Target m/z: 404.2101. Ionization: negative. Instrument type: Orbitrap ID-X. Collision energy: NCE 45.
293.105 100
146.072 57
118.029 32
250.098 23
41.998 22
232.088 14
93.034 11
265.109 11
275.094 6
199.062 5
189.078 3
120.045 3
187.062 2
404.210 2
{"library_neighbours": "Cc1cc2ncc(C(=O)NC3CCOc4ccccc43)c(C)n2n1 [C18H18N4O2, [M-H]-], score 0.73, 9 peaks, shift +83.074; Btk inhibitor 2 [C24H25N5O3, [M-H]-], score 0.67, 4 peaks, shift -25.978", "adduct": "[M-H]-", "formula": "C23H27N5O2", "diagnostic_ions": "41.998 = cyanate", "rdbe": "13", "smiles": "Cc1cc(C(=O)NC2CC3(CCN(C)CC3)Oc3ccccc32)c2c(C)[nH]nc2n1"}
